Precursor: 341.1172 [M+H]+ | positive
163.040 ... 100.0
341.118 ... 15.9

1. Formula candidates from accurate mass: C15H17F5O3 (+0.4 ppm), C15H20N2O5S (+1.9 ppm), C12H19ClF2N4O3 (-4.3 ppm), C13H23ClFN2O3P (-5.8 ppm), C12H21F5O3S (-9.5 ppm); 83 CHNOPSFCl formulas within 10 ppm
2. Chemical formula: C15H20N2O5S
3. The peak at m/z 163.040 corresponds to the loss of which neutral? C6H14N2O2S
4. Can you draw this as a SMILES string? N1(S(C)(=O)=O)CCN(C(=O)c2cccc3c2OCCO3)CC1C
5. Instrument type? Bruker timsTOF Pro 2
6. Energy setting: 20 eV
7. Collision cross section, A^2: 170.5
